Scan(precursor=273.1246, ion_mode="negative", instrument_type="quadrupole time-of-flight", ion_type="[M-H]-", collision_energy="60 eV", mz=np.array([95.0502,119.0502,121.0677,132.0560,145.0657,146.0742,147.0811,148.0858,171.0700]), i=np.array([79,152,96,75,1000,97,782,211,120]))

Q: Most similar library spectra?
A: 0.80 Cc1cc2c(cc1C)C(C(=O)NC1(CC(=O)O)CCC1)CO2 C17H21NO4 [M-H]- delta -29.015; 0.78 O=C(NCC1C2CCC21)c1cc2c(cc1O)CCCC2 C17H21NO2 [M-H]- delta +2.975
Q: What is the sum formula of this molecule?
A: C15H18N2O3
Q: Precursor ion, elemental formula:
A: C15H17N2O3-
Q: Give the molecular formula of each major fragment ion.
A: 171.0700 C11H9NO-; 147.0811 C10H11O-; 146.0742 C10H10O-; 145.0657 C10H9O-; 119.0502 C8H7O-
Q: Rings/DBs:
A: 8
Q: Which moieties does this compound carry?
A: amide, benzene ring
Q: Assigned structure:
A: Cc1cc2c(cc1C)C(C(=O)NC1(C(N)=O)CC1)CO2
Q: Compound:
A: N-(1-carbamoylcyclopropyl)-5,6-dimethyl-2,3-dihydro-1-benzofuran-3-carboxamide
